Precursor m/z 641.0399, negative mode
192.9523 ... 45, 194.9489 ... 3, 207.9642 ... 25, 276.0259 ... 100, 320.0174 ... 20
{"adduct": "[2M-H]-", "formula": "C12H13ClFNO4S", "fragments": "207.9642 C6H4ClFNO2S-", "rdbe": "6", "smiles": "O=C(O)C1CCN(S(=O)(=O)c2ccc(F)c(Cl)c2)CC1", "instrument": "Bruker timsTOF Pro 2", "collision_energy": "60 eV", "ccs": "219.0"}
